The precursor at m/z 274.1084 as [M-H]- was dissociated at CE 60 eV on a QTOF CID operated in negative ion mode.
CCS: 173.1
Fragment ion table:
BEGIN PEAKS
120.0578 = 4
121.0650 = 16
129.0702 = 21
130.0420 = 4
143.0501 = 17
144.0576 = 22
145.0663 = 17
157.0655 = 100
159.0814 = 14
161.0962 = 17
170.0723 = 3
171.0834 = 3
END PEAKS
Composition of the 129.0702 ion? C10H9-
From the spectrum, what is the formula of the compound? C15H17NO4
Anyone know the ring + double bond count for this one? 8
Substructure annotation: carboxylic acid, amide, benzene ring, furan
Putative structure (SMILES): Cc1ccc(C)c2c(C)c(C(=O)NC(C)C(=O)O)oc12
